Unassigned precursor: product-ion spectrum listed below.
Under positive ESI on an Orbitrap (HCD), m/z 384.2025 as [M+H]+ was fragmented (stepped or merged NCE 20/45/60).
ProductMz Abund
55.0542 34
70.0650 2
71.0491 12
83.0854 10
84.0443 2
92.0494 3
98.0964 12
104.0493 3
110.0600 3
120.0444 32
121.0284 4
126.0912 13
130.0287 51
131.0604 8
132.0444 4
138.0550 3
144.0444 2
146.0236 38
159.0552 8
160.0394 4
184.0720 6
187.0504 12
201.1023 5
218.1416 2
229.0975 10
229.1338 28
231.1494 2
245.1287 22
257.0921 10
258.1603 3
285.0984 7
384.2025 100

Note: [M+H]+ assumed; M = 384.2025 - 1.0073 = 383.1952 Da.
Within 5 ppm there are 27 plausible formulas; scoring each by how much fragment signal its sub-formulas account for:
C15H26ClN9O +0.9 ppm, 98%
C14H26N9O2P +1.3 ppm, 98%
C20H25N5O3 -1.3 ppm, 100%
The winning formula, C20H25N5O3, shows a -1.3 ppm deviation and RDBE 11.
Diagnostic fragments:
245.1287 C14H17N2O2+, loss of C6H9N3O
229.1338 C14H17N2O+, loss of C6H9N3O2
146.0236 C8H4NO2+, loss of C12H22N4O
130.0287 C8H4NO+, loss of C12H22N4O2
126.0912 C7H12NO+, loss of C13H14N4O2
120.0444 C7H6NO+, loss of C13H20N4O2
55.0542 C4H7+, loss of C16H19N5O3
Top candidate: N-[4-(azepane-1-carbonyl)phenyl]-1-(oxolan-3-yl)-1H-1,2,3-triazole-4-carboxamide, C20H25N5O3, SMILES O=C(Nc1ccc(C(=O)N2CCCCCC2)cc1)c1cn(C2CCOC2)nn1
